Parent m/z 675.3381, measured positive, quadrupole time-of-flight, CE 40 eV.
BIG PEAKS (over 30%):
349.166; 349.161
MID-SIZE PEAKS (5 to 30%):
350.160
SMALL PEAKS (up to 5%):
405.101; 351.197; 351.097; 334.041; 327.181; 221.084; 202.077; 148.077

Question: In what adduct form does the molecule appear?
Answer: [2M+Na]+
Question: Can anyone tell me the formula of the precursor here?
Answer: C36H44N8NaO4+
Question: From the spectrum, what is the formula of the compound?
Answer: C18H22N4O2
Question: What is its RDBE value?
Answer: 10
Question: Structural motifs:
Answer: amide; benzene ring
Question: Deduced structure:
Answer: Cc1ccc(C2OCCCC2CNC(=O)c2nccnc2N)cc1
